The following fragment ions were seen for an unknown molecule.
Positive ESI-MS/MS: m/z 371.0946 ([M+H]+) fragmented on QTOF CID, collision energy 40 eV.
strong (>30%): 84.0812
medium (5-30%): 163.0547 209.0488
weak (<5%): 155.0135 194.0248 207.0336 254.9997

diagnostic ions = 84.0812 = tetrahydropyridinium (piperidine type)
formula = C15H19ClN4O3S
groups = methoxy, secondary amine, sulfonamide, benzene ring, piperidine, pyrazole, aryl chloride
smiles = COc1ccc(Cl)cc1-n1cc(S(=O)(=O)NC2CCCNC2)cn1
